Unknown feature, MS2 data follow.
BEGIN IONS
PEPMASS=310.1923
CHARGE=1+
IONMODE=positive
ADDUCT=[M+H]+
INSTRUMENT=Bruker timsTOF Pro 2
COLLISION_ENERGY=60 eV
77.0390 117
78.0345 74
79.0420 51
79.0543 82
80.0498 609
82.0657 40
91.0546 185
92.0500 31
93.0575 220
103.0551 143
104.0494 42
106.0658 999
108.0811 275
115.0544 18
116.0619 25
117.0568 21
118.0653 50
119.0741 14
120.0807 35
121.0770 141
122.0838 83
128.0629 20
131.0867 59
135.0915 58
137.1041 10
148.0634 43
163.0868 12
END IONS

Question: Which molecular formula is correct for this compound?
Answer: C19H23N3O
Question: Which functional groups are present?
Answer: urea; benzene ring; pyridine
Question: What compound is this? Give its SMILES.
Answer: CC(c1cccnc1)N(C)C(=O)NCC1(c2ccccc2)CC1
